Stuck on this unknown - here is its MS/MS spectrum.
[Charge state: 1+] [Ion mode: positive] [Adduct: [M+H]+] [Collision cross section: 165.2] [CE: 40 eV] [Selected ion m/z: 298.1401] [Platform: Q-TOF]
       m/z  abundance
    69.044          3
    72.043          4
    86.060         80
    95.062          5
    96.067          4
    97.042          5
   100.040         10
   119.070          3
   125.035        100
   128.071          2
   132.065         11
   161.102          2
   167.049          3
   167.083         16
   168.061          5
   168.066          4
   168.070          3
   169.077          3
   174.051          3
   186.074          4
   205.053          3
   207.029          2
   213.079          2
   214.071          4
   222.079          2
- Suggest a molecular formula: C13H19N3O5
- 2D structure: CC(C)c1noc(CCC(=O)N2CCOCC2C(=O)O)n1
